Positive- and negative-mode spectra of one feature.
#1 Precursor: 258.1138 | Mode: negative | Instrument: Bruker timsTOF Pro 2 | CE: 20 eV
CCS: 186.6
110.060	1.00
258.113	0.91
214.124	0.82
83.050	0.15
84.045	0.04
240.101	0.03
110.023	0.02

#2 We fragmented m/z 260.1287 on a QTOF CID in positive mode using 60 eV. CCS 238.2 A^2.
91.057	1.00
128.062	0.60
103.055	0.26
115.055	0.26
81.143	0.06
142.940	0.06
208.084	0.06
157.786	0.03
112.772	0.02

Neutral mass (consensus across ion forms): 259.1211 from 258.1138 as [M-H]-, 259.1214 from 260.1287 as [M+H]+
1. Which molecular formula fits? C15H17NO3
2. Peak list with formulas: from the [M+H]+ precursor, 128.062 C10H8+, 115.055 C9H7+, 103.055 C8H7+
3. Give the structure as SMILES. O=C(O)C1CC1C(=O)NC1CC(c2ccccc2)C1
4. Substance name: 2-[(3-phenylcyclobutyl)carbamoyl]cyclopropane-1-carboxylic acid
